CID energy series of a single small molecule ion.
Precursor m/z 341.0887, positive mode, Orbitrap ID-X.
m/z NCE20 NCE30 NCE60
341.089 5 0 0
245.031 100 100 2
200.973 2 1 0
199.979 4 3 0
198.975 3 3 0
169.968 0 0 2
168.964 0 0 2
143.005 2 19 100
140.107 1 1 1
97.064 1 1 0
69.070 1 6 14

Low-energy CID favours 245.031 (C10H11ClFN2S+), whereas high-energy CID favours 143.005 (C7H5ClF+).
What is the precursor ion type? [M+H]+. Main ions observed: 245.031 C10H11ClFN2S+, 143.005 C7H5ClF+, 69.070 C5H9+. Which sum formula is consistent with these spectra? C16H18ClFN2OS. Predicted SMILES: O=C(C1CCCC1)N1CCN=C1SCc1c(F)cccc1Cl.
